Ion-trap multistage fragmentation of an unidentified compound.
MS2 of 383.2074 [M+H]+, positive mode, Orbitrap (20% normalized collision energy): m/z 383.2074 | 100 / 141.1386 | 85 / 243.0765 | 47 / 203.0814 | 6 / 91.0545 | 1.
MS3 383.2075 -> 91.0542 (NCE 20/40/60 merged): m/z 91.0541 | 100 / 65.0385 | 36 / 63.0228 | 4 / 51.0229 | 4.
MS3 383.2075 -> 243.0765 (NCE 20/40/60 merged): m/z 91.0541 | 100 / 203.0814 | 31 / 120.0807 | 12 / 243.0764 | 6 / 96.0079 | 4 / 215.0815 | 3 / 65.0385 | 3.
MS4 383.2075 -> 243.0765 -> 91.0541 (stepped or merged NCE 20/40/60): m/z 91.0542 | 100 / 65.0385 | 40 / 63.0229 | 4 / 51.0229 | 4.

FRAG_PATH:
C21H27N4O3+ -(C14H20N4O3)-> C7H7+
C21H27N4O3+ -(C8H16N2)-> C13H11N2O3+ -(C6H4N2O3)-> C7H7+
Formula: C21H26N4O3
Smiles: O=C(Cn1c(=O)ccn(Cc2ccccc2)c1=O)N1CCC(N2CCCC2)C1
